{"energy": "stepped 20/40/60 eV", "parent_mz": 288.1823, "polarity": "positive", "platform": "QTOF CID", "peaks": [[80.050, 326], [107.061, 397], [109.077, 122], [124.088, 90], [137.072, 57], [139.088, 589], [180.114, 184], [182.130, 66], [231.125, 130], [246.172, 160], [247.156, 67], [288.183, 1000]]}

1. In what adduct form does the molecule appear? [M+H]+
2. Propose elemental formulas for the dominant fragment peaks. 246.172 C13H20N5+; 231.125 C12H15N4O+; 182.130 C9H16N3O+; 180.114 C9H14N3O+; 139.088 C7H11N2O+; 124.088 C6H10N3+; 109.077 C6H9N2+; 107.061 C6H7N2+
3. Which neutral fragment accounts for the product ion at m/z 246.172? C2H2O
4. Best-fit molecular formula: C15H21N5O
5. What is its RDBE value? 8
6. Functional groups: tertiary amine, piperidine, pyrimidine
7. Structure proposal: Cc1ncc(CN2CCCC(c3nnc(C)o3)C2C)cn1
